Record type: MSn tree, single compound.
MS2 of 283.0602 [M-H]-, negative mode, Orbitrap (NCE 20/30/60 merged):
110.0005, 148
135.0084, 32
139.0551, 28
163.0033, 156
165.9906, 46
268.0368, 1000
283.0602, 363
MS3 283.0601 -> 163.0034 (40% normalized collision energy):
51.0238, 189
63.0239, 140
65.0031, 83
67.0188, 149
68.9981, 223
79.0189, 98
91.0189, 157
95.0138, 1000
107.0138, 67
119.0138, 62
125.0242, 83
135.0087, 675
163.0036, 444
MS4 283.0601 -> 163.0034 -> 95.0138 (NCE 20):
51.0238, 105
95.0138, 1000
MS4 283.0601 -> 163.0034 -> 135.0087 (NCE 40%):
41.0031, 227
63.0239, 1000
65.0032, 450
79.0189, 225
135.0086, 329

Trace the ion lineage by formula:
C16H11O5- -(C8H8O)-> C8H3O4- -(CO)-> C7H3O3-
Elemental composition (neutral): C16H12O5. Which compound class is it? Phenylpropanoids and polyketides > Flavonoids > O-methylated flavonoids. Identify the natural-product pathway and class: Shikimates and Phenylpropanoids / Flavonoids. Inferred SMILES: c1(O)cc(O)c2c(=O)cc(-c3ccccc3)oc2c1OC. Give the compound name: Wogonin.
